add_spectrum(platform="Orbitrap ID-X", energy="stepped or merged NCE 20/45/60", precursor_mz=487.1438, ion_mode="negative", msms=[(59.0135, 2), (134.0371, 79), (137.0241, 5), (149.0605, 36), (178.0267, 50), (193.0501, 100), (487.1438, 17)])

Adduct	[M-H]-
Formula	C21H28O13
Smiles	COc1cc(C=CC(=O)O)ccc1OC1OC(CO)C(O)C(O)C1OC1OCC(O)(CO)C1O
